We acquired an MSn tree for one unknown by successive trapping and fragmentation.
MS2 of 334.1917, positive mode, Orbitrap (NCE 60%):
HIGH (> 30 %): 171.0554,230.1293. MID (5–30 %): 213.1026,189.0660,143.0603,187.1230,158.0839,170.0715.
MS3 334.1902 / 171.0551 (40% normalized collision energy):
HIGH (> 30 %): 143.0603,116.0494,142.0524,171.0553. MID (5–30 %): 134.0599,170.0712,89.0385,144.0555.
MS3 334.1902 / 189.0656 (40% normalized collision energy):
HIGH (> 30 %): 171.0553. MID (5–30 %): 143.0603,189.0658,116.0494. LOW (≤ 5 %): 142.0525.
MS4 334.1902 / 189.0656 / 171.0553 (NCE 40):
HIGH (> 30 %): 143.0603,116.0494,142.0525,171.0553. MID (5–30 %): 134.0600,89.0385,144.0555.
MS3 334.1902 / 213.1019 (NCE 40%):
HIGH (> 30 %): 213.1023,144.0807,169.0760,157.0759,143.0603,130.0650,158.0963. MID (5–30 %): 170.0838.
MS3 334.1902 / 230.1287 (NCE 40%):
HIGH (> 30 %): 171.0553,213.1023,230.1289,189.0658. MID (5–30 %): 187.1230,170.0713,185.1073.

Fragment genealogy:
C21H24N3O+, minus C11H17N gives C10H7N2O+
C21H24N3O+, minus C8H11N gives C13H13N2O+
C21H24N3O+, minus C8H8 gives C13H16N3O+
ADDUCT	[M+H]+
FORMULA	C21H23N3O
SMILES	CCCn1cc(-c2ccncc2)cc1C(=O)NC(C)c1ccccc1
NAME	N-(1-PHENYLETHYL)-1-PROPYL-4-(PYRIDIN-4-YL)-1H-PYRROLE-2-CARBOXAMIDE
